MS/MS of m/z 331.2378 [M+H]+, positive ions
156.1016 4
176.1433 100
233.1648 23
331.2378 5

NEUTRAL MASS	330.2307
FORMULA	C20H30N2O2
FRAGMENTS	233.1648 C14H21N2O+; 176.1433 C12H18N+; 156.1016 C8H14NO2+
RDBE	7
SMILES	CC(C)(C)CC(=O)NCC(=O)N1CCCC1CCc1ccccc1
INSTRUMENT	Orbitrap ID-X
COLLISION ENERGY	20% (normalized)
